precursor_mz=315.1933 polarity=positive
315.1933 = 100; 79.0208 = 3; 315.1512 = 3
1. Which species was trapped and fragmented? [M+Na]+
2. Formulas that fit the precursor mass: C18H28O3 (+0.8 ppm), C11H28N6OS (-1.5 ppm), C15H29FO4 (-3.1 ppm), C13H29ClN4O (+3.7 ppm); 6 CHNOPSFCl formulas within 5 ppm
3. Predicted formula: C18H28O3
4. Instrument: Orbitrap ID-X
5. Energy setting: NCE 20%
